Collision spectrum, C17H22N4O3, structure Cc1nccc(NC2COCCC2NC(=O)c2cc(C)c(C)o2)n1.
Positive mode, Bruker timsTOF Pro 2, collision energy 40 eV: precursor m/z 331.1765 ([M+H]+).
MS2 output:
110.0718 (34, C5H8N3+), 122.0721 (22, C6H8N3+), 123.0447 (100, C7H7O2+), 162.1034 (19, C9H12N3+), 164.0828 (20, C8H10N3O+), 192.1142 (44, C10H14N3O+), 235.1200 (13, C11H15N4O2+), 313.1674 (25, C17H21N4O2+)
CCS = 187.4
